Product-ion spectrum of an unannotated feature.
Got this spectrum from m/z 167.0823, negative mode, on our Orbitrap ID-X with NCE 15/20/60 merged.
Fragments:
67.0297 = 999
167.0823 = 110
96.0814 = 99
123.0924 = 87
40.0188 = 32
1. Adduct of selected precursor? [M-H]-
2. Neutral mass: 168.0899
3. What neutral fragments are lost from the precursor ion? CO2 (carbon dioxide) to 123.0924
4. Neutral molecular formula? C8H12N2O2
5. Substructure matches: carboxylic acid, pyrazole
6. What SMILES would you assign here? CC(CC)n1nccc1C(=O)O
